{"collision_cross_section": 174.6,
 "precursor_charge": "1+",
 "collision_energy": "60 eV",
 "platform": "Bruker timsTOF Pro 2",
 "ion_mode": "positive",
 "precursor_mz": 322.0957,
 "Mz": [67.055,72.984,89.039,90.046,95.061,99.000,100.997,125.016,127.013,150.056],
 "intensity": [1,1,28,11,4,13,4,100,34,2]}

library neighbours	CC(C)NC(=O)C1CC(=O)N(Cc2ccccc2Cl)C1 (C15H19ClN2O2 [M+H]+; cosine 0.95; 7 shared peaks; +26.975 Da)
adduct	[M+H]+
formula	C15H16ClN3O3
fragments	125.016 C7H6Cl+; 90.046 C7H6+; 89.039 C7H5+
smiles	Cc1cnn(CC(=O)N(CC(=O)O)Cc2ccc(Cl)cc2)c1
name	2-{N-[(4-chlorophenyl)methyl]-2-(4-methyl-1H-pyrazol-1-yl)acetamido}acetic acid
